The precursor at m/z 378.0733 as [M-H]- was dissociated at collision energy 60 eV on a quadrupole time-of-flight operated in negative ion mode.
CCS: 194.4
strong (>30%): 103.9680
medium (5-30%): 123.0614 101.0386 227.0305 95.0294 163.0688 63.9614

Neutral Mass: 379.0802
Precursor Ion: C17H14F2N3O3S-
Fragments: 123.0614 C8H8F-; 101.0386 C8H5-; 95.0294 C6H4F-
Formula: C17H15F2N3O3S
Rdbe: 11
Groups: aniline nitrogen; sulfonamide; benzene ring; aryl fluoride
Smiles: S(=O)(=O)(Cc1ccc(C)c(F)c1)Nc1nnc(-c2cc(F)ccc2C)o1
Name: N-[5-(5-fluoro-2-methylphenyl)-1,3,4-oxadiazol-2-yl]-1-(3-fluoro-4-methylphenyl)methanesulfonamide
